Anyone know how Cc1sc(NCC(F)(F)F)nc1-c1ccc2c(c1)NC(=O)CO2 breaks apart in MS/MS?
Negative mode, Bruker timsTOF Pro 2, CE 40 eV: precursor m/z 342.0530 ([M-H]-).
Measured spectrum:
LARGE (>30%): 217.031	272.050 [C13H10N3O2S-]	244.055 [C12H10N3OS-]	68.996 [CF3-]. MEDIUM (5-30%): 259.042	123.017	175.010	216.023 [C10H6N3OS-].
